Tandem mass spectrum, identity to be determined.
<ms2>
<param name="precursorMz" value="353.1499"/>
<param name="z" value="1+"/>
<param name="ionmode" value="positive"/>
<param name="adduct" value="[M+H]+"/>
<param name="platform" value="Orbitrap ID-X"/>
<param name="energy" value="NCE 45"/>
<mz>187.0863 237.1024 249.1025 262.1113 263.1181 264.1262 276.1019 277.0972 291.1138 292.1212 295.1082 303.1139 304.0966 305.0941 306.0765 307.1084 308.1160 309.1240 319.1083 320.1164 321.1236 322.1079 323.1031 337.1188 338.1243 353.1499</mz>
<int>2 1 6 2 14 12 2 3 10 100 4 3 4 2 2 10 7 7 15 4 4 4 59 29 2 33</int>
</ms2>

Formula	C20H20N2O4
Smiles	COc1cc(-c2cc(-c3cccc(O)c3)cnc2N)cc(OC)c1OC
